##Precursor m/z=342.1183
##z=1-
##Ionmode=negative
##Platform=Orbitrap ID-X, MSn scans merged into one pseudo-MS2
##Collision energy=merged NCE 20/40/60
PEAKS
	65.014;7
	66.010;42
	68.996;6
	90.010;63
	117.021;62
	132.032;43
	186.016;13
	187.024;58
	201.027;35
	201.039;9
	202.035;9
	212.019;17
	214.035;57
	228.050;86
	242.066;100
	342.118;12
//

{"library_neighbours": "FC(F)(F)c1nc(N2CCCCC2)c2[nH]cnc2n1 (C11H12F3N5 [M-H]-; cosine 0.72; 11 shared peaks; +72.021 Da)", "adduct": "[M-H]-", "formula": "C14H16F3N5O2", "smiles": "FC(F)(F)c1nc(N2CCOC3(CCCOC3)C2)c2[nH]cnc2n1"}
